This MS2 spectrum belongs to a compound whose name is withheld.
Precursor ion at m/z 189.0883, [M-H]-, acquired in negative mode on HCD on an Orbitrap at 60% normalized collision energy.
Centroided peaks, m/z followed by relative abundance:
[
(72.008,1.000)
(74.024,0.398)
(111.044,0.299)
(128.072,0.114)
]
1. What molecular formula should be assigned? C7H14N2O4
2. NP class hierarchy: Amino acids and Peptides / Small peptides / Aminoacids
3. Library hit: 2,6-Diaminopimelic acid
4. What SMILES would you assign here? NC(CCCC(N)C(=O)O)C(=O)O
5. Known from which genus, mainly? Streptomyces
